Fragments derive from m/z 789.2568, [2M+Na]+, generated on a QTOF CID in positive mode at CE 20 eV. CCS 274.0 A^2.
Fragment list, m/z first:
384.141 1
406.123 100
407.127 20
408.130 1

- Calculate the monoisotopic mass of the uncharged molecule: 383.1333
- Empirical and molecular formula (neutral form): C22H19F2NO3
- Number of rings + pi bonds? 13
